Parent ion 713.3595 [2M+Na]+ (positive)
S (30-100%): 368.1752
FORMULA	C19H24FN3O2
INSTRUMENT	Bruker timsTOF Pro 2
COLLISION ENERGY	60 eV
CCS	279.4
